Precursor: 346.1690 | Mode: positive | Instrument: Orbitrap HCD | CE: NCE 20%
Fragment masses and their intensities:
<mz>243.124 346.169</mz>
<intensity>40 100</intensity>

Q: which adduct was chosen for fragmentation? [M+H]+. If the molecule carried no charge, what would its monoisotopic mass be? 345.1623. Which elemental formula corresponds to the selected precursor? C17H24N5OS+. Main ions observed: 243.124 C13H15N4O+. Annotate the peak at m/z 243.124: C13H15N4O+. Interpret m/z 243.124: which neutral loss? C4H9NS. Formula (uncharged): C17H23N5OS. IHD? 9. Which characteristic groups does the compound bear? amide, thioether, pyridine, piperidine, imidazole. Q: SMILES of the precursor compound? Cn1c(N2CCCC(C(=O)N3CCSCC3)C2)nc2cccnc21. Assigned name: 4-(1-{3-methyl-3H-imidazo[4,5-b]pyridin-2-yl}piperidine-3-carbonyl)thiomorpholine.
